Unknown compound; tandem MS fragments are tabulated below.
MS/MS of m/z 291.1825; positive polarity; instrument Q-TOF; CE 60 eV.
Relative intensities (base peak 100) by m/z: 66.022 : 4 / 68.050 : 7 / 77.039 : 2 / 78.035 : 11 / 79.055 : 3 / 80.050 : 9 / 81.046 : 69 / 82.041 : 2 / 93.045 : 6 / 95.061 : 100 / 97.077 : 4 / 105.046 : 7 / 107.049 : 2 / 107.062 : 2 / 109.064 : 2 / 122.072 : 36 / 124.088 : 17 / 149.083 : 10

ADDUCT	[M+H]+
NEUTRAL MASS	290.1743
FORMULA	C15H22N4O2
GROUPS	amide, aniline nitrogen, morpholine, pyrimidine
SMILES	CNc1nc(C)cc(C(=O)N2CCOC3CCCCC32)n1
